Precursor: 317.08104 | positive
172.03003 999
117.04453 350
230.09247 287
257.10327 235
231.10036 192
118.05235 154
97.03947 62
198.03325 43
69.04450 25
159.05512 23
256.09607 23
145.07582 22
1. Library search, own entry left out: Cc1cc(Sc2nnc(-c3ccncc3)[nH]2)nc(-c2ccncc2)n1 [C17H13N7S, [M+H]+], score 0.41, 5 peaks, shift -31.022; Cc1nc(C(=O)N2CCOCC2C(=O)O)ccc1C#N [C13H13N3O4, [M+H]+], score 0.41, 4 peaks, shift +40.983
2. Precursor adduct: [M+H]+
3. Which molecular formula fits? C13H12N6O2S
4. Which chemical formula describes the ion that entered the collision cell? C13H13N6O2S+
5. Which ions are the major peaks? 172.03003 C6H8N2O2S+, 97.03947 C4H5N2O+
6. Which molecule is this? 1,3-dimethyl-6-[(1-phenyl-1H-tetraazol-5-yl)sulfanyl]-2,4(1H,3H)-pyrimidinedione
7. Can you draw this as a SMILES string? Cn1c(Sc2nnnn2-c2ccccc2)cc(=O)n(C)c1=O
8. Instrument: Orbitrap ID-X
9. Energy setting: NCE 20
